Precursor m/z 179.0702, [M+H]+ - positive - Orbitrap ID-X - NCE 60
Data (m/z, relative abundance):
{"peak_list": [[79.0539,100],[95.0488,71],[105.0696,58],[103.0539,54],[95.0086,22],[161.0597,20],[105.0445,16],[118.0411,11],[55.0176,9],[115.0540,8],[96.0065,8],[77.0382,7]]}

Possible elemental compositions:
C10H10O3 (-0.4 ppm), C8H12F2S (+0.8 ppm), C5H11ClN4O (+4.4 ppm)
Molecular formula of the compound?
C10H10O3
Give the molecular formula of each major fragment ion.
105.0696 C8H9+; 103.0539 C8H7+; 79.0539 C6H7+
Which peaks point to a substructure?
77.0382 = phenyl
SMILES:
c12cc(C)cc(C(=O)O)c1OCC2
